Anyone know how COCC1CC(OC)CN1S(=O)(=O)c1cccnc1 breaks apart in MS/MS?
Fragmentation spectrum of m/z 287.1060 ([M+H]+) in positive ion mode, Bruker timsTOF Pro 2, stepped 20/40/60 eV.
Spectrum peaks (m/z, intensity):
abundant (30-100%): 80.050 113.084 144.103 223.055 255.080 287.106
less abundant (5-30%): 68.050 78.035 79.042 82.066 98.061 112.077 128.072 144.012
low abundance (0-5%): 96.045 171.023
